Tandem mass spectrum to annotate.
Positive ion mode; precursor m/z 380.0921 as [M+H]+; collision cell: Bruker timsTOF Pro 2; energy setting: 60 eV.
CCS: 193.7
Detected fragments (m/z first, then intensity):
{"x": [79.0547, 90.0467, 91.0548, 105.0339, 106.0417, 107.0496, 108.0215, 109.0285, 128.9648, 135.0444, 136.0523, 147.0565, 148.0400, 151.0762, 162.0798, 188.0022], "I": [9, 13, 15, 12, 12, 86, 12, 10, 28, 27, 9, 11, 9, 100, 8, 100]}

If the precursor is [M+H]+, then M = 380.0921 - 1.0073 = 379.0848 Da.
Note: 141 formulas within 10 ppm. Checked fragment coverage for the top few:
C13H18FN3O7S -0.3 ppm, 100%
C17H19ClN3O3P -1.1 ppm, 100%
C14H22NO7PS -1.7 ppm, 100%
C16H17N3O6S +2.7 ppm, 100%
Fragment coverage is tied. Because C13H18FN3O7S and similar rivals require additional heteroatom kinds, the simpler C16H17N3O6S is chosen (+2.7 ppm; RDBE 10).
Formulas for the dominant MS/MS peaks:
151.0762 C9H11O2+, loss of C7H7N3O4S
135.0444 C8H7O2+, loss of C8H11N3O4S
128.9648 C4HO3S+, loss of C12H17N3O3
107.0496 C7H7O+, loss of C9H11N3O5S; hydroxybenzyl
105.0339 C7H5O+, loss of C9H13N3O5S
91.0548 C7H7+, loss of C9H11N3O6S; benzyl/tropylium
90.0467 C7H6+, loss of C9H12N3O6S
Which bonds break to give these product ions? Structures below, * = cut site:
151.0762 *Cc1ccc(OC)c(OC)c1
135.0444 *c1ccc(OC)c(OC)c1
Everything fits 4-{3-[(3,4-dimethoxyphenyl)methyl]-1,2,4-oxadiazol-5-yl}-5-methylfuran-2-sulfonamide, C16H17N3O6S, SMILES COc1ccc(Cc2noc(-c3cc(S(N)(=O)=O)oc3C)n2)cc1OC.
